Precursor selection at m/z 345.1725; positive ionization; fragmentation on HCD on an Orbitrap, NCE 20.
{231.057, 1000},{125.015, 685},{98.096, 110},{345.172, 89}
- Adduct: [M+H]+
- Empirical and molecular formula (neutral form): C20H25ClN2O
- Formula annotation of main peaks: 231.057 C14H12ClO+, 125.015 C7H6Cl+, 98.096 C6H12N+
- To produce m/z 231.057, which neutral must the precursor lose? C6H14N2
- Are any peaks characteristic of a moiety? 125.015 = chlorobenzyl
- What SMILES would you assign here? Clc1ccccc1COc1ccc(CNCC2CCNCC2)cc1
